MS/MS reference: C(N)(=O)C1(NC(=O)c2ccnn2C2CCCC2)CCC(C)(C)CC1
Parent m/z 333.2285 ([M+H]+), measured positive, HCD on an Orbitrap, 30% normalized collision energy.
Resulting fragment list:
M/Z        I(rel)     annotation
================================
95.0243    53         C4H3N2O+
112.0504   25         C4H6N3O+
126.1277   36         C8H16N+
163.0866   392        C9H11N2O+
220.1446   999        C12H18N3O+
288.2075   327        C17H26N3O+
